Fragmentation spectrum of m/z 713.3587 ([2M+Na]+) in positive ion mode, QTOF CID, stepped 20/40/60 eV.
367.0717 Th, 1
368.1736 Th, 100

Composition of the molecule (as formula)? C19H24FN3O2. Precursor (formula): C38H48F2N6NaO4+.
